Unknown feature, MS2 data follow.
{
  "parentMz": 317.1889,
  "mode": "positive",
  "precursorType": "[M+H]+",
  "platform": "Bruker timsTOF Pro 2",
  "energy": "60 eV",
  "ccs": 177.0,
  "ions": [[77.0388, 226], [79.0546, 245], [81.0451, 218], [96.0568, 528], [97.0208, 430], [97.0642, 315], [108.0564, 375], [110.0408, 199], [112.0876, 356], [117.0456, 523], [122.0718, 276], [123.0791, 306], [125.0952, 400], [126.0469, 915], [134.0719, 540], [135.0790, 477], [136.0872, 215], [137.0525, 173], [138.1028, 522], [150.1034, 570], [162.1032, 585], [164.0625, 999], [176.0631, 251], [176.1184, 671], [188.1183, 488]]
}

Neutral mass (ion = [M+H]+): 317.1889 - 1.0073 = 316.1816 Da.
With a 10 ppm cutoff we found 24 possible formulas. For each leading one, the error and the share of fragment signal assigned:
C16H21FN6 +1.4 ppm, 100%
C13H22F2N6O -2.2 ppm, 81%
C23H24O -3.5 ppm, 78%
C13H25FN6S -9.2 ppm, 79%
C18H24N2O3 +9.3 ppm, 74%
Consensus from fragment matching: C16H21FN6 (+1.4 ppm error, RDBE 9).
Fragment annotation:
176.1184 C10H14N3+, loss of C6H8FN3
164.0625 C8H7FN3+, loss of C8H15N3
162.1032 C9H12N3+, loss of C7H10FN3
150.1034 C8H12N3+, loss of C8H10FN3
138.1028 C7H12N3+, loss of C9H10FN3
134.0719 C7H8N3+, loss of C9H14FN3
126.0469 C5H5FN3+, loss of C11H17N3
117.0456 C7H5N2+, loss of C9H17FN4
96.0568 C4H6N3+, loss of C12H16FN3
Proposed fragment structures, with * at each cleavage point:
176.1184 *C(c1nc(C(C)C)n[nH]1)C(*)C1CC1
164.0625 *C1CN(c2cc(F)ncn2)CC1*
138.1028 *CC(*)c1nc(C(C)C)n[nH]1
Candidate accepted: CC(C)c1n[nH]c(C2CN(c3cc(F)ncn3)CC2C2CC2)n1, C16H21FN6.
